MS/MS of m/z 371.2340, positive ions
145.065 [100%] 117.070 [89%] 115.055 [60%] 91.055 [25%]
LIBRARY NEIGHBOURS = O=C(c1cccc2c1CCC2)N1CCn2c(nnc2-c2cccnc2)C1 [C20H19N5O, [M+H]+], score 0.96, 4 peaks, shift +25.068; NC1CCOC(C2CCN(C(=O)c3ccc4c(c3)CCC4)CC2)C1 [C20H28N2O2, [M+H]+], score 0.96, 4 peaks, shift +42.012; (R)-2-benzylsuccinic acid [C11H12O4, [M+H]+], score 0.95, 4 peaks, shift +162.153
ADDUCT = [M+H]+
NEUTRAL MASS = 370.2256
CANDIDATE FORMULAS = C22H30N2O3 (+2.9 ppm), C20H32F2N2S (+3.5 ppm), C14H35ClN6OS (-3.9 ppm), C20H29F3N2O (+9.5 ppm), C14H29F3N6O2 (-10.0 ppm); 43 CHNOPSFCl formulas within 10 ppm
FORMULA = C22H30N2O3
GROUPS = amide, benzene ring, piperidine, morpholine
SMILES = CC1CN(C(=O)C2CCN(C(=O)c3ccc4c(c3)CCC4)CC2)CC(C)O1
NAME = 4-[1-(2,3-dihydro-1H-indene-5-carbonyl)piperidine-4-carbonyl]-2,6-dimethylmorpholine
INSTRUMENT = Bruker timsTOF Pro 2
COLLISION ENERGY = 60 eV
CCS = 199.4
